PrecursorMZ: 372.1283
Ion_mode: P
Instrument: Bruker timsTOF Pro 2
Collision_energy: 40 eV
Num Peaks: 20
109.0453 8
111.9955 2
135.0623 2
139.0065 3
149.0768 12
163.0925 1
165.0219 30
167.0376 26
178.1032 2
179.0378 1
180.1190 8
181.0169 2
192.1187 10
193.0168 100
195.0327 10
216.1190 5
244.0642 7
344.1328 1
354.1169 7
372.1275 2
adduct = [M+H]+
formula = C20H19ClFN3O
smiles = c1cc(CC2CCN(Cc3cc(=O)n4cc(Cl)ccc4n3)C2)ccc1F
name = 7-chloro-2-({3-[(4-fluorophenyl)methyl]pyrrolidin-1-yl}methyl)-4H-pyrido[1,2-a]pyrimidin-4-one
